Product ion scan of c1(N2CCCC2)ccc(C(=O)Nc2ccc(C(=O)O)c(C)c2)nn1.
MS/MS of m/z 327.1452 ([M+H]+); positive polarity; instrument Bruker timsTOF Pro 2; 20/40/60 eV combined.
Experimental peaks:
abundant, > 30 %: 327.1459 [C17H19N4O3+]
less abundant, 5–30 %: 77.0389 [C6H5+] 120.0813 [C8H10N+] 122.0628 135.0445 [C8H7O2+] 148.0763 176.0822 [C9H10N3O+] 309.1352 [C17H17N4O2+]
